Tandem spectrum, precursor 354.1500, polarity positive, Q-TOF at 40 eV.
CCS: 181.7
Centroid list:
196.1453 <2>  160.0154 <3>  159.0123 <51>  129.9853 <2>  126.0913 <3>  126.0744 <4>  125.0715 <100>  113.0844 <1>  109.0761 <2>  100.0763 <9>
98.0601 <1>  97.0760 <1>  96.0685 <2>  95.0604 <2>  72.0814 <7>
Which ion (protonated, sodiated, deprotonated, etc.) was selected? [M+H]+. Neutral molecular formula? C16H21ClFN5O. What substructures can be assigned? tertiary amine, aniline nitrogen, pyridine, morpholine, pyrazole, aryl fluoride, aryl chloride. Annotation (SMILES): CCN1CCOC(CNc2ncc(Cl)cc2F)C1c1ccnn1C.
